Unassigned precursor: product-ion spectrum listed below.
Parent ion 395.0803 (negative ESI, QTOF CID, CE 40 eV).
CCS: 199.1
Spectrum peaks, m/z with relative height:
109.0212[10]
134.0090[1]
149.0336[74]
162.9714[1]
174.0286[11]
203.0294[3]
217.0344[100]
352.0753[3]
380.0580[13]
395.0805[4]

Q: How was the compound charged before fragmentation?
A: [M-H]-
Q: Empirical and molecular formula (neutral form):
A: C17H15F3N4O2S
Q: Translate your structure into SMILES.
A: COc1ccc(-c2nc(NC(=O)c3cn(C)nc3C(F)(F)F)sc2C)cc1
